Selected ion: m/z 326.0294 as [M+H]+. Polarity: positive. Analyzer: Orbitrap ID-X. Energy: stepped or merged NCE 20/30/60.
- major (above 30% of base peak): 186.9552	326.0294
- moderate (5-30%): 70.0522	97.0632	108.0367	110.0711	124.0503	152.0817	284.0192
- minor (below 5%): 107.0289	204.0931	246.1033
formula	C13H13BrFN3O
neutral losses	C2H2O (ketene) to 284.0192
smiles	CC(=O)N(Cc1cc(F)ccc1Br)c1cnn(C)c1
